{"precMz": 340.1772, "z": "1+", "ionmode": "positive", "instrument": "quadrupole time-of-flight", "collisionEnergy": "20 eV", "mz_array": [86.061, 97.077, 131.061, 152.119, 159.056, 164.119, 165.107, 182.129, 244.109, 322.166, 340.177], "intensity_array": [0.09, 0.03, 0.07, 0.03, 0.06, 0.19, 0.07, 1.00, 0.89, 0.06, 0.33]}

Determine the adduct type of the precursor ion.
[M+H]+
Neutral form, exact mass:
339.1695
Formulas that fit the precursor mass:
C18H21N5O2 (+1.2 ppm), C10H22F5N5O2 (+1.6 ppm), C13H19F2N9 (-9.5 ppm); 33 CHNOPSFCl formulas within 10 ppm
Deduce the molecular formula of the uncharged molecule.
C18H21N5O2
Precursor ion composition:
C18H22N5O2+
Annotation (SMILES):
Cc1c(C2OCCC2NC(=O)Cc2ccc3[nH]ncc3c2)cnn1C
